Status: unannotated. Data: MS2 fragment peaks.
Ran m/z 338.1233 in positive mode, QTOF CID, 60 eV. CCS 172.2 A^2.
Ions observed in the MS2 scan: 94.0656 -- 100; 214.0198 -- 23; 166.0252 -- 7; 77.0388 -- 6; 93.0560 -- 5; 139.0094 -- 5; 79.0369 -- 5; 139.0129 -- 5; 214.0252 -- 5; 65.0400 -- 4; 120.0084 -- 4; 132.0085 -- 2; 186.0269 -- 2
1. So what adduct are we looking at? [M+H]+
2. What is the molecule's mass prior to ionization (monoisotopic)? 337.1150
3. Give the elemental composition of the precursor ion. C15H15F3N5O+
4. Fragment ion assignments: 94.0656 C6H8N+, 77.0388 C6H5+
5. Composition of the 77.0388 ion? C6H5+
6. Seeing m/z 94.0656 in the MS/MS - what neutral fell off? C9H7F3N4O
7. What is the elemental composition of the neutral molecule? C15H14F3N5O
8. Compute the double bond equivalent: 10
9. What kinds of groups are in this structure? amide; pyrazole; pyrimidine; trifluoromethyl
10. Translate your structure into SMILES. CN(Cc1cccn1C)C(=O)c1cc2nccc(C(F)(F)F)n2n1
